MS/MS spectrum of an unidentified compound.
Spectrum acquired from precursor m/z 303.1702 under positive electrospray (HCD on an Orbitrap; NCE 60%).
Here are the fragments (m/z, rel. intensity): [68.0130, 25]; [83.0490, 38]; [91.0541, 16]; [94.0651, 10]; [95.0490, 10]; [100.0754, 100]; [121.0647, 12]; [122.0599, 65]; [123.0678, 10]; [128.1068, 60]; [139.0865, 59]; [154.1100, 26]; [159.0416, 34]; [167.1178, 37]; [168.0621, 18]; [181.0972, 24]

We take [M+H]+, so the intact neutral weighs 303.1702 - 1.0073 = 302.1629 Da.
Considering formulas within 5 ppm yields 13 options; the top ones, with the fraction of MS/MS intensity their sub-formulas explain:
C17H22N2O3 -0.4 ppm, 90%
C12H23ClN6O +2.4 ppm, 90%
C11H23N6O2P +3.0 ppm, 90%
C14H23FN2O4 -4.2 ppm, 90%
Equal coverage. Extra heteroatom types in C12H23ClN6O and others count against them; C17H22N2O3 stands (-0.4 ppm, RDBE 8).
Identify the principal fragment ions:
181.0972 C9H13N2O2+, loss of C8H10O
167.1178 C9H15N2O+, loss of C8H8O2
154.1100 C8H14N2O+, loss of C9H9O2
139.0865 C7H11N2O+, loss of C10H12O2
122.0599 C7H8NO+, loss of C10H15NO2
121.0647 C8H9O+, loss of C9H14N2O2
91.0541 C7H7+, loss of C10H16N2O3
83.0490 C5H7O+, loss of C12H16N2O2
68.0130 C3H2NO+, loss of C14H21NO2
Answer: C17H22N2O3, Cc1ccccc1OCC(=O)NN=C1CC(=O)CC(C)(C)C1
